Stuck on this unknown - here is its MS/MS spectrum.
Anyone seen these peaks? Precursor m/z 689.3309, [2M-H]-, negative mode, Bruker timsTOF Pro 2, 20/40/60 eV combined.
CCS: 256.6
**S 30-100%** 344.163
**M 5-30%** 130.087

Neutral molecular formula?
C18H23N3O4
In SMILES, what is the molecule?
Cc1ccc(-c2noc(CCC(=O)NC(C(=O)O)C(C)(C)C)n2)cc1
